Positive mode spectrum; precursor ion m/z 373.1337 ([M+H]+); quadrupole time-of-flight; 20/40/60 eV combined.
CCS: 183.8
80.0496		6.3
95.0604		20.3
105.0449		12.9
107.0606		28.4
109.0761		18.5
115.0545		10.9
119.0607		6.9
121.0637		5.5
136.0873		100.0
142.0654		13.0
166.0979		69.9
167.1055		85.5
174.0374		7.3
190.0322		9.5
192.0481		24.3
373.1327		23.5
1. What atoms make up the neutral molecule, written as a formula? C18H20N4O3S
2. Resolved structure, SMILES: Cc1cnc2c(S(=O)(=O)N3CCOC(c4cnn(C)c4)C3)cccc2c1
